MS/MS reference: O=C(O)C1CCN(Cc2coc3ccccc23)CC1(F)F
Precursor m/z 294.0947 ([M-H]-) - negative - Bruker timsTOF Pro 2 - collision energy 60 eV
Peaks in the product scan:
Abundant (30-100%): m/z 158.0598 [C10H8NO-] / 170.0603 [C11H8NO-] / 208.0755 [C14H10NO-] / 118.0302 / 194.0605 / 117.0339 [C8H5O-] / 157.0532 / 206.0613 / 179.0738
Less abundant (5-30%): m/z 166.0670 / 207.0696 / 182.0607
CCS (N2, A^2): 169.9
